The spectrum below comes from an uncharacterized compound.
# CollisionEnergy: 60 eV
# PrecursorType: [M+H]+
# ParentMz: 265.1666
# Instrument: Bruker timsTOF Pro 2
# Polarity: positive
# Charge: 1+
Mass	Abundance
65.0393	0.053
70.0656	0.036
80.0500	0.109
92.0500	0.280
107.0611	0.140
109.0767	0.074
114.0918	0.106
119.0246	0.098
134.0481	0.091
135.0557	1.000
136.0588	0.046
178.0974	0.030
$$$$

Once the [M+H]+ adduct is accounted for, M = 265.1666 - 1.0073 = 264.1593 Da.
Within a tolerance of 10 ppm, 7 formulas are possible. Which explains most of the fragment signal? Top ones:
C10H21FN4O3 -1.7 ppm, 7%
C13H20N4O2 +2.6 ppm, 96%
C11H25N2O3P -3.6 ppm, 9%
C12H25ClN2O2 -4.3 ppm, 7%
C8H21ClN8 +5.9 ppm, 2%
Formula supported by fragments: C13H20N4O2, +2.6 ppm, RDBE 6.
Which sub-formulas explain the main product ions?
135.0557 C7H7N2O+, loss of C6H14N2O
134.0481 C7H6N2O+, loss of C6H15N2O
119.0246 C6H3N2O+, loss of C7H18N2O
114.0918 C6H12NO+, loss of C7H9N3O
107.0611 C6H7N2+, loss of C7H14N2O2
92.0500 C6H6N+, loss of C7H15N3O2
80.0500 C5H6N+, loss of C8H15N3O2
Substructures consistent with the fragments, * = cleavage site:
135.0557 *C(=O)Nc1ccncc1C
134.0481 *C(=O)Nc1ccncc1C
119.0246 *C(=O)Nc1ccncc1*
114.0918 *CCN1CCOCC1
The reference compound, Cc1cnccc1NC(=O)NCCN1CCOCC1, has the formula C13H20N4O2.
